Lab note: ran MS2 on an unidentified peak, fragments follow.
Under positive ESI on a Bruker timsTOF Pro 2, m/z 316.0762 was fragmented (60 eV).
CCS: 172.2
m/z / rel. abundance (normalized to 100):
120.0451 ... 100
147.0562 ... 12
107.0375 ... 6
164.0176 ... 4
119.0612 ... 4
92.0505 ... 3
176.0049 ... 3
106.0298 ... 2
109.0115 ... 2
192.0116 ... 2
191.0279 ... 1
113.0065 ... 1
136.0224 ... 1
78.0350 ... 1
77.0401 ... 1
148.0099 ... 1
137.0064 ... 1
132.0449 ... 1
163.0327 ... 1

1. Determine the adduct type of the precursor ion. [M+H]+
2. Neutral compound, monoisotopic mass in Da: 315.0678
3. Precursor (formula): C15H14N3O3S+
4. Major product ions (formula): 176.0049 C8H4N2OS+; 164.0176 C8H6NOS+; 107.0375 C6H5NO+; 92.0505 C6H6N+
5. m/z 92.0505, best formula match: C6H6N+
6. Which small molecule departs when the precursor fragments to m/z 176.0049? C7H10NO2
7. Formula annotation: C15H13N3O3S
8. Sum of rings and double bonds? 11
9. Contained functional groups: amide, pyridine, furan, thiazole
10. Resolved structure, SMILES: Cc1ccc(-c2nc(C(=O)Nc3cccn(C)c3=O)cs2)o1
